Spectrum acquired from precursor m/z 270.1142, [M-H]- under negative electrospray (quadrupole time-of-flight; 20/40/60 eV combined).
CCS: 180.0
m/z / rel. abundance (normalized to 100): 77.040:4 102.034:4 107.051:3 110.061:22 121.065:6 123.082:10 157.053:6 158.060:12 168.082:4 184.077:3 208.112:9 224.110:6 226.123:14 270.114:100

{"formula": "C16H17NO3", "smiles": "OC(=O)C12CC(C(=O)NC3(c4ccccc4)CC3)(C1)C2", "name": "3-[(1-phenylcyclopropyl)carbamoyl]bicyclo[1.1.1]pentane-1-carboxylic acid"}
